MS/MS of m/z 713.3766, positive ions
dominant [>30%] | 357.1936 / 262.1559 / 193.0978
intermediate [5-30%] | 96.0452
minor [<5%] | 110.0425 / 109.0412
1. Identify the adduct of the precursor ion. [2M+H]+
2. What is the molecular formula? C19H24N4O3
3. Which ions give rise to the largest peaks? 357.1936 C19H25N4O3+; 262.1559 C14H20N3O2+; 193.0978 C10H13N2O2+; 109.0412 C5H5N2O+; 96.0452 C5H6NO+
4. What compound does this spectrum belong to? 4-{[(3R)-1-[5-methyl-1-(oxan-4-yl)-1H-pyrazole-4-carbonyl]pyrrolidin-3-yl]oxy}pyridine
5. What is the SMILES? Cc1c(C(=O)N2CCC(Oc3ccncc3)C2)cnn1C1CCOCC1
6. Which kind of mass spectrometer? Bruker timsTOF Pro 2
7. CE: stepped 20/40/60 eV
8. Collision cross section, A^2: 276.7
